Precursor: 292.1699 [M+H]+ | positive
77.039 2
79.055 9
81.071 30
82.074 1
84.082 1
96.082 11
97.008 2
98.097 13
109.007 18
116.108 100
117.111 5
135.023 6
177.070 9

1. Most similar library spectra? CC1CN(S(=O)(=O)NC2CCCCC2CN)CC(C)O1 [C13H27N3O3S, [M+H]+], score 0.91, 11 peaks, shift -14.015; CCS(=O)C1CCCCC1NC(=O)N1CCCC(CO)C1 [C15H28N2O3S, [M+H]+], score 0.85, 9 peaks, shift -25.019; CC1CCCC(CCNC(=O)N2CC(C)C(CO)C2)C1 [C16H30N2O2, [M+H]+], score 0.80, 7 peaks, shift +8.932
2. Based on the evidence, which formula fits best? C12H25N3O3S
3. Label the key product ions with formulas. 116.108 C6H14NO+; 98.097 C6H12N+; 81.071 C6H9+
4. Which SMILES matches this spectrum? CC1CN(S(=O)(=O)NC2CCCC2CN)C(C)CO1
5. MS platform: Bruker timsTOF Pro 2
6. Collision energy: 40 eV
